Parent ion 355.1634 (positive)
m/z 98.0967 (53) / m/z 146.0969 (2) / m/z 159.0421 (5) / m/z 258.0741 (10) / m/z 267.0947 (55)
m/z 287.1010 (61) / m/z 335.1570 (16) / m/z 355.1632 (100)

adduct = [M+H]+
neutral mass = 354.1555
formula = C18H21F3N2O2
fragments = 335.1570 C18H21F2N2O2+, 287.1010 C13H14F3N2O2+, 267.0947 C13H13F2N2O2+, 258.0741 C12H11F3NO2+, 98.0967 C6H12N+
smiles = O=C(NCc1ccc(C(F)(F)F)cc1)C1CC(=O)N(C2CCCC2)C1
instrument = Bruker timsTOF Pro 2
collision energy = 20 eV
ccs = 183.7
